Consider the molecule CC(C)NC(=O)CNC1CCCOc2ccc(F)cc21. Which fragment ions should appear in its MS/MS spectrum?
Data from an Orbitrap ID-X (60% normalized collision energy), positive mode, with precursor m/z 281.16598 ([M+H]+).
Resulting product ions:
```
• 60.08056 → 12 "C3H10N+"
• 97.04462 → 3 "C6H6F+"
• 109.04459 → 100 "C7H6F+"
• 115.05407 → 4 "C9H7+"
• 117.06973 → 6 "C9H9+"
• 125.03957 → 22 "C7H6FO+"
• 137.07604 → 10 "C9H10F+"
• 150.04759 → 2 "C9H7FO+"
• 165.07110 → 6 "C10H10FO+"
```
